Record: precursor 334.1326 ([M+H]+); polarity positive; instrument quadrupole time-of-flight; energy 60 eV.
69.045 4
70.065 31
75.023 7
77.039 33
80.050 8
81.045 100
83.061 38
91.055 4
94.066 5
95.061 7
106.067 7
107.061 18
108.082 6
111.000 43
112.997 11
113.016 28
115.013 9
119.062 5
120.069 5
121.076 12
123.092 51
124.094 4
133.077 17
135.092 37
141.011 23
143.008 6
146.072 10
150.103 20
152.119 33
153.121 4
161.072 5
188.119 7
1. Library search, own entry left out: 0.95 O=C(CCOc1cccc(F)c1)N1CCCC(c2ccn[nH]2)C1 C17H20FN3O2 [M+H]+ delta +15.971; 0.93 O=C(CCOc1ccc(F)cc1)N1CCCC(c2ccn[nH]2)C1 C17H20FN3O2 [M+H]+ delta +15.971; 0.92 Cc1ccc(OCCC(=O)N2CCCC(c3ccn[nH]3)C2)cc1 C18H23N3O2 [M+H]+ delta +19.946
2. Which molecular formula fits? C17H20ClN3O2
3. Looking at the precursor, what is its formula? C17H21ClN3O2+
4. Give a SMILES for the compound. O=C(CCOc1ccccc1Cl)N1CCCC(c2ccn[nH]2)C1
